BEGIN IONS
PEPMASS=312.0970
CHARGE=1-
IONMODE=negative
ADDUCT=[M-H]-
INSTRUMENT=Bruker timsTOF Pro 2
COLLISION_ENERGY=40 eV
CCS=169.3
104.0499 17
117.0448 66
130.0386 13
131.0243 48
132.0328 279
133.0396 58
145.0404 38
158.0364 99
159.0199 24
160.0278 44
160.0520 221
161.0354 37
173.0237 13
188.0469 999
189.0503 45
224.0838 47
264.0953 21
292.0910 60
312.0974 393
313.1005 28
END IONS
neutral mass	313.1038
candidate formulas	C14H14F3N3O2 (+1.5 ppm), C12H19F3NO3P (-3.8 ppm), C14H20ClN3OS (+8.7 ppm), C10H21Cl2N5O2 (-9.4 ppm), C13H16FN3O5 (-10.0 ppm); 46 CHNOPSFCl formulas within 10 ppm
formula	C14H14F3N3O2
smiles	CC1(CC(F)(F)F)CN(C(=O)c2c[nH]nc2-c2ccoc2)C1
name	3-(furan-3-yl)-4-[3-methyl-3-(2,2,2-trifluoroethyl)azetidine-1-carbonyl]-1H-pyrazole
